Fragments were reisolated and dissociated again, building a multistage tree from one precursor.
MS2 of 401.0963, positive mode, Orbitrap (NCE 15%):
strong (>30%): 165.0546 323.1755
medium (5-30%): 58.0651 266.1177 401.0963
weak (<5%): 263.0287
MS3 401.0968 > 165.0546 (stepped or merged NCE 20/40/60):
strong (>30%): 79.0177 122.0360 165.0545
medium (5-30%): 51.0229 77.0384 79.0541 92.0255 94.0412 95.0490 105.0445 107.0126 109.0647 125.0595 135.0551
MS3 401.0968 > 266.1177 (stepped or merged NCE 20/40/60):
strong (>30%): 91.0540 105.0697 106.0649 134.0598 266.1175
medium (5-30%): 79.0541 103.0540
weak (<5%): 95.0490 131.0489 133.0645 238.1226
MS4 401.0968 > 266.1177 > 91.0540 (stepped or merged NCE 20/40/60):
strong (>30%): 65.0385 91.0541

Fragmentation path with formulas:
C20H18FN2O4S+ -(C11H9FN2OS)-> C9H9O3+
Selected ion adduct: [M+H]+
Which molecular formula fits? C20H17FN2O4S
Compound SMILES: COc1ccc(OC)c(C(=O)CSc2nccn(-c3cccc(F)c3)c2=O)c1
